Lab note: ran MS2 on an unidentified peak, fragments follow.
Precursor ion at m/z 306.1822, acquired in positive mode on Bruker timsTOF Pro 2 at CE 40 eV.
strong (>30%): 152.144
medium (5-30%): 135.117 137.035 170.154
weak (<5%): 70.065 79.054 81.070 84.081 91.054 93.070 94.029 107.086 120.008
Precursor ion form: [M+H]+
What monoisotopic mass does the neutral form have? 305.1739
Precursor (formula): C16H24N3O3+
Which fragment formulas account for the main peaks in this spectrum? 170.154 C10H20NO+; 152.144 C10H18N+; 137.035 C6H5N2O2+; 135.117 C10H15+; 93.070 C7H9+; 70.065 C4H8N+
Label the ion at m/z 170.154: C10H20NO+
The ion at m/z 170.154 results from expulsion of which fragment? C6H4N2O2
Diagnostic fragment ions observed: 70.065 = pyrrolinium (proline/pyrrolidine immonium)
From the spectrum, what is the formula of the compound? C16H23N3O3
Q: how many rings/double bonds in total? 7
Structural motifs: amide, alcohol, pyrrolidine
Tentative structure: NC(=O)c1c[nH]c(C(=O)N2CCCC2C2CCCCC2O)c1
